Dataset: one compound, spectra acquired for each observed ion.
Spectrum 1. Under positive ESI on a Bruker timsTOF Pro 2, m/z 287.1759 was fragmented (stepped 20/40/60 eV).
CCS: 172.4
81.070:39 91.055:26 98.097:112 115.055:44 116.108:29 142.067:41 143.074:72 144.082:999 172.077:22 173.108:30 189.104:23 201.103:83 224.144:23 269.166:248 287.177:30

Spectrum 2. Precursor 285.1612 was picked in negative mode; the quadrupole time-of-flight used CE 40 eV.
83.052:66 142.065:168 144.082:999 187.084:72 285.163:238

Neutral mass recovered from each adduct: 286.1686 from 287.1759 as [M+H]+; 286.1685 from 285.1612 as [M-H]-.
FORMULA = C17H22N2O2
FRAGMENTS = from the [M-H]- precursor, 144.082 C10H10N-; 142.065 C10H8N-; 83.052 C5H7O-
SMILES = Cc1cccc2c(CC(=O)NCC3CCCC3O)c[nH]c12
